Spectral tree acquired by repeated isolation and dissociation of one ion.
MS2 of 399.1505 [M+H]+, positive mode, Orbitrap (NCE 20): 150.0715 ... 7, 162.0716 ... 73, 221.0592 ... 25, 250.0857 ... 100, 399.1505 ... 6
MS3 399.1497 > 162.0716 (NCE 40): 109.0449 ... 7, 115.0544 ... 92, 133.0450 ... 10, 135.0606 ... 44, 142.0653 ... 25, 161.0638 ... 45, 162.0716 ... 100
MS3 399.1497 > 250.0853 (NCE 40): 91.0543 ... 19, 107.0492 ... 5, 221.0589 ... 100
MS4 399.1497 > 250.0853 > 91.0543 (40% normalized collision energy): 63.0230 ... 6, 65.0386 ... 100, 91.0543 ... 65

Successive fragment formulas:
C20H20F5N2O+ -(C10H11F4NO)-> C10H9FN+
C20H20F5N2O+ -(C9H8FN)-> C11H12F4NO+ -(C4H5F4NO)-> C7H7+
{"formula": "C20H19F5N2O", "class": "Indoles and derivatives / Tryptamines and derivatives", "smiles": "FC(F)C(F)(F)COc1cccc(CNCCc2c[nH]c3cc(F)ccc23)c1", "name": "Idalopirdine"}
